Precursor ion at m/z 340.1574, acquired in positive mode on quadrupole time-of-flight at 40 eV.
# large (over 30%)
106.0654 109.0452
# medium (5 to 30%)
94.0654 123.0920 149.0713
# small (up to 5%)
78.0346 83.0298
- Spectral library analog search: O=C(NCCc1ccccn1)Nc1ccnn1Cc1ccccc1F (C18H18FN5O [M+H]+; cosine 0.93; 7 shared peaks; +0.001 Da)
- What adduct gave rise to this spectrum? [M+H]+
- Possible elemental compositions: C18H18FN5O (+1.7 ppm), C18H21N5S (-4.8 ppm), C12H20F3N5O3 (-5.0 ppm), C21H17N5 (+5.1 ppm); 42 CHNOPSFCl formulas within 10 ppm
- Formula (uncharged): C18H18FN5O
- Key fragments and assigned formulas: 149.0713 C8H9N2O+, 123.0920 C7H11N2+, 109.0452 C7H6F+, 106.0654 C7H8N+, 94.0654 C6H8N+
- Any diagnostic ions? 109.0452 = fluorobenzyl
- SMILES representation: O=C(NCCc1ccccn1)Nc1ccnn1Cc1ccc(F)cc1
